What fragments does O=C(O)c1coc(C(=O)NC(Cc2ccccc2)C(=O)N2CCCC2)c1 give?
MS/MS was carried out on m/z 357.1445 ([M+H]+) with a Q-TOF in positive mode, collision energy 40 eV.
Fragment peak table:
m/z 72.0816  10 <C4H10N+> / 120.9930  2 <C6HO3+> / 139.0030  100 <C6H3O4+> / 169.0653  5 <C12H9O+> / 197.0595  3 <C13H9O2+> / 215.0707  7 / 258.0768  14 <C14H12NO4+>.
